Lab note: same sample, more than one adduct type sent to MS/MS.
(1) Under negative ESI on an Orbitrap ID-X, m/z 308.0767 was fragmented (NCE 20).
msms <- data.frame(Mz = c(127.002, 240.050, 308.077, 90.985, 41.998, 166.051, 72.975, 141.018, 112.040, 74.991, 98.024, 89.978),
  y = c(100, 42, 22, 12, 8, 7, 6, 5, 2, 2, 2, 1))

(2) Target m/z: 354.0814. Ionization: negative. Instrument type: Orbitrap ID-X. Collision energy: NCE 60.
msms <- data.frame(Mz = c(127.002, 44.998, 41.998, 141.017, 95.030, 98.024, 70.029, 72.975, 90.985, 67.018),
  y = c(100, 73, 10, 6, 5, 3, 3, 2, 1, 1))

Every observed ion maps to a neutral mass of 309.0840 from 308.0767 as [M-H]-; 309.0832 from 354.0814 as [M+HCOO]-.
formula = C15H16FNO3S
fragments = from the [M+HCOO]- precursor, 127.002 C6H4FS-; 95.030 C6H4F-; 41.998 CNO-
smiles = CC(O)(CNC(=O)CSc1ccc(F)cc1)c1ccco1
